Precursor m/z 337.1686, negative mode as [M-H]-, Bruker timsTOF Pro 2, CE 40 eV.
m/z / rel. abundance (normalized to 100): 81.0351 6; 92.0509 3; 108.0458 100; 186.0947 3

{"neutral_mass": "338.1754", "formula": "C16H23FN4O3", "precursor_ion": "C16H22FN4O3-", "smiles": "Cn1nc(C2CC(O)C(CNC(=O)C(F)=C3CCC3)C2)n(C)c1=O"}
